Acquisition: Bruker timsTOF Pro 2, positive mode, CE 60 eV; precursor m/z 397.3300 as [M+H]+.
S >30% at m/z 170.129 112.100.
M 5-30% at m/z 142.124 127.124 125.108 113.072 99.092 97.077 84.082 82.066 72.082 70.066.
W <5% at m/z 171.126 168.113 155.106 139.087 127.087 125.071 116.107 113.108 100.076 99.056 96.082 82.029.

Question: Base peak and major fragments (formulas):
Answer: 170.129 C8H16N3O+; 112.100 C6H12N2+; 84.082 C5H10N+
Question: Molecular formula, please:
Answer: C20H40N6O2
Question: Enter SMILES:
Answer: CC(C)N1CCOC(CN2CCN(C(=O)NCC3CN(C)CCN3C)CC2)C1
